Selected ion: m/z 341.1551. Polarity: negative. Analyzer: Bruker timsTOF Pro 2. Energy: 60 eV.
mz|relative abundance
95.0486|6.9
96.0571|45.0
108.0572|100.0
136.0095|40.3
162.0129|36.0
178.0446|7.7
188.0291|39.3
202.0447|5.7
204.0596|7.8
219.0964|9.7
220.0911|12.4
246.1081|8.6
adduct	[M-H]-
candidate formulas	C17H22N6S (-0.8 ppm), C9H26N8O2S2 (+1.1 ppm), C16H32ClFS2 (+1.7 ppm), C12H25F2N4O3P (-2.5 ppm), C11H27ClN6O2S (+5.6 ppm); 55 CHNOPSFCl formulas within 10 ppm
formula	C17H22N6S
fragments	220.0911 C11H14N3S-, 188.0291 C9H6N3S-, 162.0129 C7H4N3S-, 108.0572 C5H6N3-, 96.0571 C4H6N3-
name	5-methyl-3-{1-[2-methyl-5-(2-methylpropyl)thieno[2,3-d]pyrimidin-4-yl]azetidin-3-yl}-1H-1,2,4-triazole
smiles	Cc1nc(N2CC(c3n[nH]c(C)n3)C2)c2c(CC(C)C)csc2n1
